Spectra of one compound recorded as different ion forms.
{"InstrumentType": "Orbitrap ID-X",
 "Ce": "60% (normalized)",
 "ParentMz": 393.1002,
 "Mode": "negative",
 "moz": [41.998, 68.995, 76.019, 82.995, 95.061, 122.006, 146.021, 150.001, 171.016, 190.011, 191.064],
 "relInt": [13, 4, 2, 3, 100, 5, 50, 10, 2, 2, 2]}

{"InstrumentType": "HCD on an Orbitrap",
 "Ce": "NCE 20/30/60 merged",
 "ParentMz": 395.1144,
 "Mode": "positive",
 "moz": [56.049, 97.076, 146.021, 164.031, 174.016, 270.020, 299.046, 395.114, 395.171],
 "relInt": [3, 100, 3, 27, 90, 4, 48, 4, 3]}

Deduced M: 394.1075 from 393.1002 as [M-H]-; 394.1071 from 395.1144 as [M+H]+.
formula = C18H17F3N4OS
fragments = from the [M-H]- precursor, 82.995 C4H3S-, 41.998 CNO-
smiles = Cc1cc(C)n(C(CNC(=O)c2ccc(C(F)(F)F)nc2)c2ccsc2)n1
